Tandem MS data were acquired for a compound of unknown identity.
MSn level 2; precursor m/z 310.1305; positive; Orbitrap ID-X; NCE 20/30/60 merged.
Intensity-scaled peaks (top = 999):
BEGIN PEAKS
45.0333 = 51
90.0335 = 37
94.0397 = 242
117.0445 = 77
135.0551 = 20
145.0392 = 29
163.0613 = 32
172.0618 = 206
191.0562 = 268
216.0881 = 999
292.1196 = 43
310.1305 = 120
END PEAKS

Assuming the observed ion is [M+H]+, M is 310.1305 - 1.0073 = 309.1232 Da.
Against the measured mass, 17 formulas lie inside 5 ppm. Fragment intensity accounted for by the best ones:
C9H20F4N3O2P +1.0 ppm, 81%
C8H17ClFN9O +1.2 ppm, 80%
C13H16FN5O3 -1.6 ppm, 100%
C16H15N5O2 +2.1 ppm, 100%
C11H16ClN9 +4.9 ppm, 91%
Fragment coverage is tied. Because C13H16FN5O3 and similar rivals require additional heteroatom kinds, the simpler C16H15N5O2 is chosen (+2.1 ppm; RDBE 12).
Key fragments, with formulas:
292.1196 C16H14N5O+, loss of water (H2O)
216.0881 C10H10N5O+, loss of C6H6O
172.0618 C8H6N5+, loss of C8H10O2
94.0397 C4H4N3+, loss of C12H12N2O2
45.0333 C2H5O+, loss of C14H11N5O
All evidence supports C16H15N5O2 with the connectivity c1cc(C(=O)NCCOc2ccccc2)nnc1-n1cccn1.
